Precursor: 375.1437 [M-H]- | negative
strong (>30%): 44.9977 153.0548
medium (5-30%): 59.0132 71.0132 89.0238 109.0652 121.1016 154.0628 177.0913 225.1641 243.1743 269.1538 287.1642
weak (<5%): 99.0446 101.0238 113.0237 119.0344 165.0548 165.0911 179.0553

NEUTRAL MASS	376.1522
CANDIDATE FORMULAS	C11H23F3N6O3S (+1.4 ppm), C12H28N2O9S (-1.5 ppm), C20H24O7 (-3.3 ppm); 50 CHNOPSFCl formulas within 5 ppm
FORMULA	C20H24O7
DIAGNOSTIC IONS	59.0132 = acetate or sugar cross-ring ion
RDBE	9
SMILES	CC(=CC=CC1(C)OC(=O)C23CC=C(C(=O)O)CCC2(O)C1CC3)C(=O)O
NAME	Demethoxydeacetoxypseudolaric acid b
INSTRUMENT	Orbitrap ID-X
COLLISION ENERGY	NCE 30
